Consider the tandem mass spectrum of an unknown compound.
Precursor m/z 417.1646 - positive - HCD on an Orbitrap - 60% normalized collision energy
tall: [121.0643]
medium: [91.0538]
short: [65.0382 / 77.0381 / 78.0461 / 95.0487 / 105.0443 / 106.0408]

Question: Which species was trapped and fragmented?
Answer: [M+H]+
Question: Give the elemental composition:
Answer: C21H24N2O7
Question: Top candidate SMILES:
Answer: CCOC(=O)N1CCN(C(=O)c2cc(=O)c(OCc3cccc(OC)c3)co2)CC1
